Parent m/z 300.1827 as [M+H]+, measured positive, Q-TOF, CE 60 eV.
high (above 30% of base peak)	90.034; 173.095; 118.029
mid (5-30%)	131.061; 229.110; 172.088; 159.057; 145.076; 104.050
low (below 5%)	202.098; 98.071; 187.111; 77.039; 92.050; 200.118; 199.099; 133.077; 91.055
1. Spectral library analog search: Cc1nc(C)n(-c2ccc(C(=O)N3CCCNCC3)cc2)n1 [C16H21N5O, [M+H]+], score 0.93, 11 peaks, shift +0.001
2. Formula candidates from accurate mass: C13H22FN5O2 (-1.1 ppm), C16H21N5O (+2.7 ppm), C11H21F4N5 (+7.1 ppm), C15H25NO5 (+7.2 ppm), C13H25N5OS (-8.5 ppm); 15 CHNOPSFCl formulas within 10 ppm
3. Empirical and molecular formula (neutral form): C16H21N5O
4. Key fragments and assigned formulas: 229.110 C12H13N4O+, 173.095 C12H13O+, 172.088 C10H10N3+, 159.057 C9H7N2O+, 145.076 C9H9N2+, 131.061 C8H7N2+, 118.029 C7H4NO+, 90.034 C6H4N+
5. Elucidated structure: Cc1nc(C)n(-c2ccc(C(=O)N3CCNC(C)C3)cc2)n1
